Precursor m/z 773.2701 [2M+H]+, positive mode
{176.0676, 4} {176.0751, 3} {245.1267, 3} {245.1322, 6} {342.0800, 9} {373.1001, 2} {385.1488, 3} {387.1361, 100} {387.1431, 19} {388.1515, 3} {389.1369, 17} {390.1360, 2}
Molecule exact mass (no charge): 386.1300. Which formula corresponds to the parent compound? C20H22N2O4S. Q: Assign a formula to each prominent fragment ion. 342.0800 C18H16NO4S+. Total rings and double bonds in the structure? 11. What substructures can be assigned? amide; sulfone; benzene ring. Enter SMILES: CN(C)C(=O)c1cccc(C(=O)NC2CC(S(=O)(=O)c3ccccc3)C2)c1. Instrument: Bruker timsTOF Pro 2. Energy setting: 40 eV. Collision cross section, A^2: 271.9.
